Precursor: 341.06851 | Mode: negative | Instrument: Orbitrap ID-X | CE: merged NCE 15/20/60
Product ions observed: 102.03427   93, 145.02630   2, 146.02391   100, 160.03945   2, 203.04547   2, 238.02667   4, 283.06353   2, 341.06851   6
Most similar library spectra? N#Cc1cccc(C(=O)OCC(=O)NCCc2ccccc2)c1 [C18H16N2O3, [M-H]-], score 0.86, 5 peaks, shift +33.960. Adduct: [M-H]-. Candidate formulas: C17H12F2N4S (+2.1 ppm), C13H20F2O4S2 (-3.9 ppm), C18H15ClN2O3 (-3.9 ppm); 49 CHNOPSFCl formulas within 5 ppm. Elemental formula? C18H15ClN2O3. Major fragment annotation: 238.02667 C11H9ClNO3-, 146.02391 C8H4NO2-, 102.03427 C7H4N-. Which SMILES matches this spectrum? N#Cc1ccc(C(=O)OCC(=O)NCCc2ccc(Cl)cc2)cc1.
